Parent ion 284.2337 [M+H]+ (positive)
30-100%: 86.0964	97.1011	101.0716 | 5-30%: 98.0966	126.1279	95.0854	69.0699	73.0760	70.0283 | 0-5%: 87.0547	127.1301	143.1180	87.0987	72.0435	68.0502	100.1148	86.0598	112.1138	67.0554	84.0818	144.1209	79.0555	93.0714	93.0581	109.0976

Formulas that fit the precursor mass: C15H29N3O2 (+1.6 ppm), C8H26FN9O (+7.0 ppm). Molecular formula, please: C15H29N3O2. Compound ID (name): 2-[butyl({[(4-methylcyclohexyl)carbamoyl]methyl})amino]acetamide. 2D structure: CCCCN(CC(N)=O)CC(=O)NC1CCC(C)CC1. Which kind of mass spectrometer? Bruker timsTOF Pro 2. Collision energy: 60 eV. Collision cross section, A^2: 178.9.
